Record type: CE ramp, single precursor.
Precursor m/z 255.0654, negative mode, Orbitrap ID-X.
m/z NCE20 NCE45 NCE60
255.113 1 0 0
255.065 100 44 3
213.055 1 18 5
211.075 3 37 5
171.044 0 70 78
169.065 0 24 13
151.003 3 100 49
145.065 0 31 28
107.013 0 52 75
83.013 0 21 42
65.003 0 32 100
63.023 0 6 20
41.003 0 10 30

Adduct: [M-H]-
Formula: C15H12O4
Smiles: O=C(C=Cc1ccccc1)c1c(O)cc(O)cc1O
Name: Pinocembrin chalcone
